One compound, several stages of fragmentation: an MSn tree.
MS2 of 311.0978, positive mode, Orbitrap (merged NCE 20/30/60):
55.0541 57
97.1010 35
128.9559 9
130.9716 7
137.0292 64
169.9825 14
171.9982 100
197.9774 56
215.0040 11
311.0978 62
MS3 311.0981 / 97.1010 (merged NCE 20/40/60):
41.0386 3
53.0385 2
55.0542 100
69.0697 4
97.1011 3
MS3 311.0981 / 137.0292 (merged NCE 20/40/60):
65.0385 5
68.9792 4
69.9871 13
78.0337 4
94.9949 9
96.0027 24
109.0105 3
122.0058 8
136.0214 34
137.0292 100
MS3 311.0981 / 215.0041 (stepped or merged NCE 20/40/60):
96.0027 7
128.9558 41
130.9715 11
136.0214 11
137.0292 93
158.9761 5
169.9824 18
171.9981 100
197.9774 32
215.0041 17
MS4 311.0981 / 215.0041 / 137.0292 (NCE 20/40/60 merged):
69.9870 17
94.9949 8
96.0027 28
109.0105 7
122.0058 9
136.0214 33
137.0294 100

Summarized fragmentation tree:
C15H20ClN2OS+, minus C8H7ClN2OS gives C7H13+
C15H20ClN2OS+, minus C8H13ClNO gives C7H7NS+
C15H20ClN2OS+, minus C7H12 gives C8H8ClN2OS+, minus CHClNO gives C7H7NS+
Adduct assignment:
[M+H]+
Provide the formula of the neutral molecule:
C15H19ClN2OS
Top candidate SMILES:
Cn1c(C(=O)NC2CCCCCC2)cc2sc(Cl)cc21
Give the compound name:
2-chloro-N-cycloheptyl-4-methyl-4H-thieno[3,2-b]pyrrole-5-carboxamide
